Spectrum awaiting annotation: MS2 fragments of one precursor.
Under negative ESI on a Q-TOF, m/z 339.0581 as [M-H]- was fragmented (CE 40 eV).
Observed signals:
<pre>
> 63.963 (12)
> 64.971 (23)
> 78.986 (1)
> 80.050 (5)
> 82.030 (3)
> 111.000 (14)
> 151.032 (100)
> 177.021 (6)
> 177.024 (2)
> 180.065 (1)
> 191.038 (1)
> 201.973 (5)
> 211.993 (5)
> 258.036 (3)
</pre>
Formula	C15H17ClN2O3S
Smiles	O=S(=O)(Cc1ccon1)NC(c1ccc(Cl)cc1)C1CCC1
